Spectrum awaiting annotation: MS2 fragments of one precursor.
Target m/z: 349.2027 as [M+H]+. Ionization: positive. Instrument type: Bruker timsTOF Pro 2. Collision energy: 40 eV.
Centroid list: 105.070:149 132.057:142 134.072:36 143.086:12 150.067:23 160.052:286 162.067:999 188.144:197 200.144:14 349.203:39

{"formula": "C21H24N4O", "smiles": "Cc1ccc(CC2CCCN(C(=O)c3cnc4n[nH]c(C)c4c3)C2)cc1"}
